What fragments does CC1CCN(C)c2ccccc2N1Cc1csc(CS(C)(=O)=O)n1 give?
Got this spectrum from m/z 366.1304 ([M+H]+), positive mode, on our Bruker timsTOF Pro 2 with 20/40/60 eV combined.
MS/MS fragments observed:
productMz=366.131; abundance=71; ann=C17H24N3O2S2+
productMz=176.131; abundance=100; ann=C11H16N2+
productMz=175.124; abundance=5; ann=C11H15N2+
productMz=161.108; abundance=38; ann=C10H13N2+
productMz=158.097; abundance=7; ann=C11H12N+
productMz=147.092; abundance=7; ann=C9H11N2+
productMz=146.097; abundance=5; ann=C10H12N+
productMz=146.084; abundance=4; ann=C9H10N2+
productMz=144.082; abundance=7; ann=C10H10N+
productMz=133.077; abundance=55; ann=C8H9N2+
productMz=130.066; abundance=5; ann=C9H8N+
productMz=119.061; abundance=3; ann=C7H7N2+
Ion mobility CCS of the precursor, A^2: 175.1
